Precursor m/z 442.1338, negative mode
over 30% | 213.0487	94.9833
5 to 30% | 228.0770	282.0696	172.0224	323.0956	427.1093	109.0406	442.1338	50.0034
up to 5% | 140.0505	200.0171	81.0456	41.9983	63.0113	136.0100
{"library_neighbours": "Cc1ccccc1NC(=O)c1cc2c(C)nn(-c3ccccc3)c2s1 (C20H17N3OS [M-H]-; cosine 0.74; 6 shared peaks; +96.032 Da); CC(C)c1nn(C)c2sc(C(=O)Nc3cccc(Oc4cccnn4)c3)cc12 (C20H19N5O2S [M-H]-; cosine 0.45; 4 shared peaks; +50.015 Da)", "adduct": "[M-H]-", "candidate_formulas": "C11H23ClF5N9S (+1.1 ppm), C24H21N5O2S (-1.2 ppm), C18H24Cl2FN7O (+1.7 ppm), C18H27Cl2N7S (-3.4 ppm), C21H23Cl2N7 (+4.2 ppm); 111 CHNOPSFCl formulas within 5 ppm", "formula": "C24H21N5O2S", "smiles": "Cc1nn(-c2ccccc2)c2sc(C(=O)Nc3c(C)n(C)n(-c4ccccc4)c3=O)cc12", "instrument": "Orbitrap ID-X, MSn scans merged into one pseudo-MS2", "collision_energy": "stepped or merged NCE 20/30/40/60"}
